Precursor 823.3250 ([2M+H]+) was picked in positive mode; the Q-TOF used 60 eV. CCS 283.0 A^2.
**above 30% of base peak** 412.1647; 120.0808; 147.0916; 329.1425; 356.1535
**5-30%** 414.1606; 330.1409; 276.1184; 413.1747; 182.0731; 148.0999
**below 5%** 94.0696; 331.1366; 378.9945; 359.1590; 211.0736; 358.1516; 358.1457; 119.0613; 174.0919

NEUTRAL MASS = 411.1574
FORMULA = C20H22ClN7O
FRAGMENTS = 412.1647 C20H23ClN7O+; 182.0731 C10H13ClN+; 174.0919 C11H12NO+; 148.0999 C9H12N2+; 147.0916 C9H11N2+; 120.0808 C8H10N+
SMILES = Cc1c(Cl)ccc2c1N(C(=O)C1CCN(c3ccc4nnnn4n3)CC1)CCC2
